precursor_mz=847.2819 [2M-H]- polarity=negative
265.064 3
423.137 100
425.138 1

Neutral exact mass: 424.1457. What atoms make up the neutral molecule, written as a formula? C23H24N2O4S. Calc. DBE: 13. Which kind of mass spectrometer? Bruker timsTOF Pro 2. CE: stepped 20/40/60 eV. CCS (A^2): 282.2.
